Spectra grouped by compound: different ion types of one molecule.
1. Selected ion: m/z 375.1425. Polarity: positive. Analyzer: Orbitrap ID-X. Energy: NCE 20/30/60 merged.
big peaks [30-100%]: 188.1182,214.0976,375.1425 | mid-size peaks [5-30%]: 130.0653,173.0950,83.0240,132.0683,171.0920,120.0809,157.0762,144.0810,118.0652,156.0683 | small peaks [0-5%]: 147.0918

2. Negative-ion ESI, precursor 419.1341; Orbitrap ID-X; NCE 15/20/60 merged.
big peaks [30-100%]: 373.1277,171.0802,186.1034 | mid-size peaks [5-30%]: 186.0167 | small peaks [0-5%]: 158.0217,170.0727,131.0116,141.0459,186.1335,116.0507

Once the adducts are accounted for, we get 374.1352 from 375.1425 as [M+H]+, 374.1359 from 419.1341 as [M+HCOO]-.
Determine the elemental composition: C19H17F3N4O. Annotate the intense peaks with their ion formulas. from the [M+H]+ precursor, 214.0976 C12H12N3O+, 188.1182 C11H14N3+, 171.0920 C11H11N2+, 157.0762 C10H9N2+, 156.0683 C10H8N2+. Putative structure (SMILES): Cc1nn(C)c(NC(=O)NCc2cc(F)c(F)c(F)c2)c1-c1ccccc1. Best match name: 3-(1,3-dimethyl-4-phenyl-1H-pyrazol-5-yl)-1-[(3,4,5-trifluorophenyl)methyl]urea.
